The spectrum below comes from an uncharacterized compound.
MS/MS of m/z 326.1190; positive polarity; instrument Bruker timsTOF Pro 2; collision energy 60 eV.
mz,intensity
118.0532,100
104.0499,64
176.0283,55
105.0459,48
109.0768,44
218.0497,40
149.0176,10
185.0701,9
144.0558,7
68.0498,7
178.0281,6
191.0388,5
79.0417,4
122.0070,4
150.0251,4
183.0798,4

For [M+H]+ the neutral molecule weighs 326.1190 - 1.0073 = 325.1117.
10 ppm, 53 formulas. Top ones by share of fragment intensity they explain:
C12H16FN7OS -1.2 ppm, 100%
C15H15N7S +2.3 ppm, 100%
C14H19N3O4S +6.4 ppm, 100%
Equal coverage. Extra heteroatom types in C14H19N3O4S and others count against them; C15H15N7S stands (+2.3 ppm, RDBE 12).
Going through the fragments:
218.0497 C9H8N5S+, loss of C6H8N2
109.0768 C6H9N2+, loss of C9H7N5S
105.0459 C6H5N2+, loss of C9H11N5S
79.0417 C5H5N+, loss of C10H11N6S
These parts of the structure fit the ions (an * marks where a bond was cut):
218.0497 *Nc1nn2cc(-c3cccnc3)nc2s1
109.0768 *Cc1cn(C)nc1C
79.0417 *c1cccnc1
Taken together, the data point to Cc1nn(C)cc1CNc1nn2cc(-c3cccnc3)nc2s1 (C15H15N7S).
